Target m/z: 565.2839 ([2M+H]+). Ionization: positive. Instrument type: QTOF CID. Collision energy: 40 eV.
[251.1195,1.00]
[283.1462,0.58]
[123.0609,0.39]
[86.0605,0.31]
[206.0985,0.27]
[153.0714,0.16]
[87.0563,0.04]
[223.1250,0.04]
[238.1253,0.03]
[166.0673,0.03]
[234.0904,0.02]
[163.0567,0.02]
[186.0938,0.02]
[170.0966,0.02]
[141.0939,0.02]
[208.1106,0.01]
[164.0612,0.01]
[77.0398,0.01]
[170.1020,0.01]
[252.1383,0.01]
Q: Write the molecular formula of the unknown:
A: C14H19FN2O3
Q: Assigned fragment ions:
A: 251.1195 C13H16FN2O2+, 153.0714 C9H10FO+, 123.0609 C8H8F+, 87.0563 C3H7N2O+, 86.0605 C4H8NO+
Q: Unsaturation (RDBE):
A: 6
Q: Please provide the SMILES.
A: COCc1cc(CNC(=O)C2COCCN2)ccc1F
Q: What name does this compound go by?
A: N-{[4-fluoro-3-(methoxymethyl)phenyl]methyl}morpholine-3-carboxamide
